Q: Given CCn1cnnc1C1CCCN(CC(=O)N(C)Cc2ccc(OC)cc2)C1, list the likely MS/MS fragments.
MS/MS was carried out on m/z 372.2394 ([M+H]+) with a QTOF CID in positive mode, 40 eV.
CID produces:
0-5%: 91.055 [C7H7+]
5-30%: 124.087 [C6H10N3+]	150.103 [C8H12N3+]	193.146 [C10H17N4+]
30-100%: 121.065 [C8H9O+]
